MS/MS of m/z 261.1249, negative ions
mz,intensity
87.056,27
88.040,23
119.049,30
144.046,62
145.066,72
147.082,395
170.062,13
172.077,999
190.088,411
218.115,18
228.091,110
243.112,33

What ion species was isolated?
[M-H]-
Elemental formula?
C14H18N2O3
Main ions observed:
190.088 C11H12NO2-; 172.077 C11H10NO-; 147.082 C10H11O-
Which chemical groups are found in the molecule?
amide, phenol, benzene ring
Name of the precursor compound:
2-[1-(3-hydroxy-5,6,7,8-tetrahydronaphthalen-2-yl)-N-methylformamido]acetamide
Structure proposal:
CN(CC(N)=O)C(=O)c1cc2c(cc1O)CCCC2
Instrument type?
Bruker timsTOF Pro 2
Collision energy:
40 eV
Collision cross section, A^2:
164.1
